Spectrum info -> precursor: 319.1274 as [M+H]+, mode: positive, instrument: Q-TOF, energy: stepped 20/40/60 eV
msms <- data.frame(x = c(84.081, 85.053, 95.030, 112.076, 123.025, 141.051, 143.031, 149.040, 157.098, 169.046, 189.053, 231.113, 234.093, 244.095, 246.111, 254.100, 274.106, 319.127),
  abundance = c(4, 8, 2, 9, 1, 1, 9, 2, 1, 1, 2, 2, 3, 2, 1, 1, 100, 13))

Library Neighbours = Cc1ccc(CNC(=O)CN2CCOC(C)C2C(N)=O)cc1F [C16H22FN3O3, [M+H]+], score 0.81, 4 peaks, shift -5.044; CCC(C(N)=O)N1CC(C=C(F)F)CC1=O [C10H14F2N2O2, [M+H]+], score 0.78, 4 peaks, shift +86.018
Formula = C14H17F3N2O3
Fragments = 274.106 C13H15F3NO2+, 143.031 C7H5F2O+, 112.076 C6H10NO+, 85.053 C4H7NO+, 84.081 C5H10N+
Neutral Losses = CH3NO (formamide (or NH3 + CO)) to 274.106
Rdbe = 6
Groups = amide; tertiary amine; benzene ring; morpholine; trifluoromethyl
Smiles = NC(=O)C1COCCN1CCOc1ccccc1C(F)(F)F
